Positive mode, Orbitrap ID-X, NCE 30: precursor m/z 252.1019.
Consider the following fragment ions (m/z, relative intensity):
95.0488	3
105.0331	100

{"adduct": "[M+H]+", "candidate_formulas": "C16H13NO2 (0.0 ppm), C6H11F2N7O2 (+1.6 ppm), C11H14ClN5 (+3.4 ppm), C11H16F3NS (-3.7 ppm); 11 CHNOPSFCl formulas within 5 ppm", "formula": "C16H13NO2", "rdbe": "11", "class": "Indoles and derivatives / Benzoylindoles", "smiles": "c1ccccc1C(=O)c1cc2cc(OC)ccc2[nH]1"}
